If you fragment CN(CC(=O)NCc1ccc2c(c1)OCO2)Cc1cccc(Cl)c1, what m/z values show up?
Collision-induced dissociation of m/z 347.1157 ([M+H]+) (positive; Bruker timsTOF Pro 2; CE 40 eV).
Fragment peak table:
[77.0385,4.7] (C6H5+),
[79.0542,2.7] (C6H7+),
[105.0342,2.5] (C7H5O+),
[125.0158,66.3] (C7H6Cl+),
[135.0446,100.0] (C8H7O2+),
[168.0581,13.7] (C9H11ClN+)
CCS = 184.9
